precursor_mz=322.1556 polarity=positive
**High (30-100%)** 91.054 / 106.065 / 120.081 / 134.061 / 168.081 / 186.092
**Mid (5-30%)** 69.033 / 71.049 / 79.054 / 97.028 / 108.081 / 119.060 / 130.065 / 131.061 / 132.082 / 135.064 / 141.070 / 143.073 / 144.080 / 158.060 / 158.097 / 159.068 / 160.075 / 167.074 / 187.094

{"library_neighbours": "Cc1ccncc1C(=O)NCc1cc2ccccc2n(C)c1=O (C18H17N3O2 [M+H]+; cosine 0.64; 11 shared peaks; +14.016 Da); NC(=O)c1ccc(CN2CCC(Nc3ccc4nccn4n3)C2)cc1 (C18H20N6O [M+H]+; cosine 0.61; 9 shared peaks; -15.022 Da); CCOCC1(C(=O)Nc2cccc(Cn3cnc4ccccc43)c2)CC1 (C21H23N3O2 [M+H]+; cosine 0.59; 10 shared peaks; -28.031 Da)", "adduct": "[M+H]+", "neutral_mass": "321.1477", "formula": "C19H19N3O2", "fragments": "186.092 C12H12NO+; 168.081 C12H10N+; 134.061 C8H8NO+", "smiles": "O=C(Nc1cccc(Cn2cnc3ccccc32)c1)C1CCOC1", "instrument": "Bruker timsTOF Pro 2", "collision_energy": "40 eV", "ccs": "181.0"}
